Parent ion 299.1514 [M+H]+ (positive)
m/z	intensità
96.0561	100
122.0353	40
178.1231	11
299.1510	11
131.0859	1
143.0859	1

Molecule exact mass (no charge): 298.1430
Composition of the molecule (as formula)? C16H18N4O2
Groups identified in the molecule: urea; benzene ring
Annotation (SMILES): O=C(NCC1CCOC1c1ccccc1)Nc1ccnnc1
Instrument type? Bruker timsTOF Pro 2
Energy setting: 20 eV
